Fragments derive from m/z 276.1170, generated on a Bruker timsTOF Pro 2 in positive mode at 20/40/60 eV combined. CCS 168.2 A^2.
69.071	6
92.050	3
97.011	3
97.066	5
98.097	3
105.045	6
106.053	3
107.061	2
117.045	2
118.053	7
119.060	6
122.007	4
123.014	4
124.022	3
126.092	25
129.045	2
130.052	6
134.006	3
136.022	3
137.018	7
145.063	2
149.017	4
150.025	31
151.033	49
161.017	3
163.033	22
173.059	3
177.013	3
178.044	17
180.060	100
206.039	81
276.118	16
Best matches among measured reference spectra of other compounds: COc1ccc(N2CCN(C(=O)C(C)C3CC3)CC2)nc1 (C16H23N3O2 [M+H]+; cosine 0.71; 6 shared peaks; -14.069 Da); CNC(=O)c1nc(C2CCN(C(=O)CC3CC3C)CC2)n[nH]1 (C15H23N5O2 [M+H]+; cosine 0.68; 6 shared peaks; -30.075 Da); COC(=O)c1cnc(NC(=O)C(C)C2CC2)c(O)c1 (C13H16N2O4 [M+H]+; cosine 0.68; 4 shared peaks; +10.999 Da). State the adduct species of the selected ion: [M+H]+. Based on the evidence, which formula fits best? C14H17N3OS. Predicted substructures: amide; nitrile; thiophene. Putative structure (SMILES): CC(C(=O)N1CCc2c(sc(N)c2C#N)C1)C1CC1.
